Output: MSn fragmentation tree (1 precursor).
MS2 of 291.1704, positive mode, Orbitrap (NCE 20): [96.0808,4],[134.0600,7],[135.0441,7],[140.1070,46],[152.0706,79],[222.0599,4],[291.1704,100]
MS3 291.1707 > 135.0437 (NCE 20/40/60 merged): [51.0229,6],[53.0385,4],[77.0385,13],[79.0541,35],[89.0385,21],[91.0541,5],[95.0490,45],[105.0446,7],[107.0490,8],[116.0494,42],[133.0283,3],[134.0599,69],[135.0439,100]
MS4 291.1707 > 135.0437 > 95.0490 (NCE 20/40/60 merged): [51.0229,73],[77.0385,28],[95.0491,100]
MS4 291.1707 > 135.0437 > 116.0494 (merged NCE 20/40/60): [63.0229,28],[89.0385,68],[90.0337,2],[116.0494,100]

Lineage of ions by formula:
C16H23N2O3+ -(C8H16N2O)-> C8H7O2+ -(C2O)-> C6H7O+
1. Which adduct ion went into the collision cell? [M+H]+
2. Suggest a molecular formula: C16H22N2O3
3. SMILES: O=C(O)c1ccccc1CNC(=O)CCC1CCCNC1
